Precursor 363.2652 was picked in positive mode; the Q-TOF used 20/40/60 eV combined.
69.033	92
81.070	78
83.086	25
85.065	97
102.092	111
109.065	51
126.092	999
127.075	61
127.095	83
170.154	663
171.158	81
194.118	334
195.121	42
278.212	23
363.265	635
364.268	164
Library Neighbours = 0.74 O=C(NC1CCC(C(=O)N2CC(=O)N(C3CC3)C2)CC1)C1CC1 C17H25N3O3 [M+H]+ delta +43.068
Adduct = [M+H]+
Neutral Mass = 362.2569
Formula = C21H34N2O3
Precursor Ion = C21H35N2O3+
Smiles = O=C(NC1CCC(C(=O)N(CC2CCCO2)C2CCCC2)CC1)C1CC1
